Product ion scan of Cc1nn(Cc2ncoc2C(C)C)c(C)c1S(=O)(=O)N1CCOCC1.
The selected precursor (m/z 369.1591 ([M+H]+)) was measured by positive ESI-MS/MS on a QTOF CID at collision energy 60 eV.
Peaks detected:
msms <- data.frame(mass_to_charge = c(67.054, 68.050, 69.033, 69.070, 77.039, 79.055, 80.050, 81.058, 82.029, 94.066, 96.045, 96.082, 97.066, 111.058, 124.077, 159.023),
  ab = c(3, 13, 2, 17, 41, 55, 35, 54, 100, 8, 68, 35, 32, 2, 88, 13),
  ion = c(NA, "C4H6N+", "C4H5O+", NA, NA, NA, "C5H6N+", "C5H7N+", "C4H4NO+", "C6H8N+", "C5H6NO+", "C6H10N+", NA, NA, "C7H10NO+", NA))
CCS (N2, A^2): 188.2
